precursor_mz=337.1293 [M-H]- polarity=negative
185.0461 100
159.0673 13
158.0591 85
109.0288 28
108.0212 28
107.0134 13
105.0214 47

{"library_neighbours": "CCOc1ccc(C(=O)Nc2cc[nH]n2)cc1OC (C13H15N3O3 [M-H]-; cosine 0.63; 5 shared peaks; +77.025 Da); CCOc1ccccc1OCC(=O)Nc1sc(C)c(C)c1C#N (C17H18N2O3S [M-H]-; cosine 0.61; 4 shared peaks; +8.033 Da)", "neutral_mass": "338.1379", "formula": "C18H18N4O3", "smiles": "CCOc1ccc(C(=O)Nc2cccc(-c3ncn[nH]3)c2)cc1OC", "instrument": "Orbitrap ID-X", "collision_energy": "NCE 60%"}
